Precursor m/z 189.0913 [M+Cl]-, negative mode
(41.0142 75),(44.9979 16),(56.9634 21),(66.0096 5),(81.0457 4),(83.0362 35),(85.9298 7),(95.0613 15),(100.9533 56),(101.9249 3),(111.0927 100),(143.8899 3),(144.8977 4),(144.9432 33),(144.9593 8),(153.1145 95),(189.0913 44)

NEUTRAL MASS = 154.1218
CANDIDATE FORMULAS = C7H14N4 (+0.3 ppm)
FORMULA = C7H14N4
PRECURSOR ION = C7H14ClN4-
FRAGMENTS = 153.1145 C7H13N4-, 111.0927 C6H11N2-, 41.0142 CHN2-
NAME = Guancydine
SMILES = CCC(C)(C)N=C(N)NC#N
INSTRUMENT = Orbitrap ID-X, MSn scans merged into one pseudo-MS2
COLLISION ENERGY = stepped or merged NCE 15/20/40/60
